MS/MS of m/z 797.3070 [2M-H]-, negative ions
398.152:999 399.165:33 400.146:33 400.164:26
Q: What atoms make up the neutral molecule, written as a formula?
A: C19H22ClN7O
Q: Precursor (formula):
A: C38H43Cl2N14O2-
Q: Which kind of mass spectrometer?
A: Bruker timsTOF Pro 2
Q: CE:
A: 20 eV
Q: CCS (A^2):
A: 269.1
